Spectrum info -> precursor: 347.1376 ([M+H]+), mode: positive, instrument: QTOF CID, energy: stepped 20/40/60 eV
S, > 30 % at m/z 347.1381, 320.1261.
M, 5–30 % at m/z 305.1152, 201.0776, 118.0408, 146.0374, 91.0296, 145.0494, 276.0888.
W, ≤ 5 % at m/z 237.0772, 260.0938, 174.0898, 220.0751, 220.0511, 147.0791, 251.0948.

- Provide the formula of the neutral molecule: C17H14N8O
- In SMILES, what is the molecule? Cc1nc(-c2cccc(NC(=O)c3ccnc(-n4cncn4)c3)c2)n[nH]1
